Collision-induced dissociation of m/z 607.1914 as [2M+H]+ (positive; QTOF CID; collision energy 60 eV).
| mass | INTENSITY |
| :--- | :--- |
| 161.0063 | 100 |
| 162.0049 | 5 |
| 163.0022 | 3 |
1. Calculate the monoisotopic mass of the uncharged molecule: 303.0929
2. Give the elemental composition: C16H17NO3S
3. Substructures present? carboxylic acid; amide; benzene ring; thiophene
4. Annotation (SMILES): CC(CN(C(=O)c1cc2ccccc2s1)C1CC1)C(=O)O
